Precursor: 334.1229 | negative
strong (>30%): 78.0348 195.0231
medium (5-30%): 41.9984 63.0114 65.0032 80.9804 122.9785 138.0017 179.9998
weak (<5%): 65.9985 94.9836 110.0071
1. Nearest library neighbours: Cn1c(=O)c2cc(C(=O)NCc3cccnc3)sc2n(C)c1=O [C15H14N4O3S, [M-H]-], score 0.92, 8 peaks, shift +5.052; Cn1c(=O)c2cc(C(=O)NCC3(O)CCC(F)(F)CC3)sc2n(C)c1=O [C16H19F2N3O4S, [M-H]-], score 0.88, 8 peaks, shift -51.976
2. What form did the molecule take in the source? [M-H]-
3. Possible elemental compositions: C16H21N3O3S (-0.6 ppm), C10H20F3N3O6 (-0.7 ppm), C11H22ClN7OS (+2.0 ppm), C9H24ClFN5O3P (+3.7 ppm); 31 CHNOPSFCl formulas within 5 ppm
4. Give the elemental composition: C16H21N3O3S
5. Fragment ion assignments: 195.0231 C8H7N2O2S-; 179.9998 C7H4N2O2S-; 78.0348 C5H4N-; 65.0032 C4HO-; 63.0114 C4HN-; 41.9984 CNO-
6. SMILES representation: Cn1c(=O)c2cc(C(=O)NC3CCCCCC3)sc2n(C)c1=O
7. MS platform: Orbitrap ID-X, MSn scans merged into one pseudo-MS2
8. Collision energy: stepped or merged NCE 20/30/40/60
